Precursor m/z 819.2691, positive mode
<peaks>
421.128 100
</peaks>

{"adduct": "[2M+Na]+", "formula": "C20H19FN4O4", "instrument": "Bruker timsTOF Pro 2", "collision_energy": "20 eV", "ccs": "257.4"}
